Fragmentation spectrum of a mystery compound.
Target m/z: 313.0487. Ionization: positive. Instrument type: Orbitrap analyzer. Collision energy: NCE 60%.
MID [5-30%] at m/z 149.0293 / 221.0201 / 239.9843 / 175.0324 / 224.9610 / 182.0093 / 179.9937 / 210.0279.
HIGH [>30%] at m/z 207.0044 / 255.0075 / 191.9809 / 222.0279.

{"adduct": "[M+H]+", "neutral_mass": "312.0425", "fragments": "255.0075 C10H11N2S3+; 207.0044 C9H7N2S2+; 191.9809 C8H4N2S2+", "formula": "C13H16N2OS3", "rdbe": "7", "groups": "thioether, thiophene, pyrimidine", "smiles": "C1(C)(C)Cc2c(sc3nc(SC)nc(SC)c23)CO1"}
